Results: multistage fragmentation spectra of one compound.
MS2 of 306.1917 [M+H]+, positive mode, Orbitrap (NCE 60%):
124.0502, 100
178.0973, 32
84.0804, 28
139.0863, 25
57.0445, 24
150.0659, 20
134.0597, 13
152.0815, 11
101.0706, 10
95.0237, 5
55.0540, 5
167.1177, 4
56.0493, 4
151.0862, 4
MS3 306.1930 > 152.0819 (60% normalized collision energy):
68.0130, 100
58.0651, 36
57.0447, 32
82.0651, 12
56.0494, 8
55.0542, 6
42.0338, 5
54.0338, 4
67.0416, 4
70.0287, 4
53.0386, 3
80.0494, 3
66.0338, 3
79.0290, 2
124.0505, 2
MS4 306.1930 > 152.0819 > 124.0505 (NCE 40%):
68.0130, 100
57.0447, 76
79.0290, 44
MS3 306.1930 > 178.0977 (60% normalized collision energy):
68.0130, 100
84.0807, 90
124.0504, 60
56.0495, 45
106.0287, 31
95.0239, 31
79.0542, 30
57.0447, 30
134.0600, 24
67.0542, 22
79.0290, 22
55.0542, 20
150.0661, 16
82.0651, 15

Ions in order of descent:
C15H24N5O2+ -(C8H14N2O)-> C7H10N3O+ -(C2H4)-> C5H6N3O+
C15H24N5O2+ -(C6H12N2O)-> C9H12N3O+
formula	C15H23N5O2
smiles	CCOc1cc(N2CCC(N3CCCNC3=O)CC2)ncn1
